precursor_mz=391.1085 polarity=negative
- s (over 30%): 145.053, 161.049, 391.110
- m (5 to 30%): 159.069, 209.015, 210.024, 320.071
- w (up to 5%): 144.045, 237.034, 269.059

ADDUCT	[M-H]-
FORMULA	C17H20N4O5S
FRAGMENTS	320.071 C14H14N3O4S-; 237.034 C10H9N2O3S-; 210.024 C9H8NO3S-
SMILES	CCc1nnc(C2CN(S(=O)(=O)c3ccc4c(c3)CCC(=O)N4)CCO2)o1
INSTRUMENT	Bruker timsTOF Pro 2
COLLISION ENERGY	40 eV
CCS	187.5
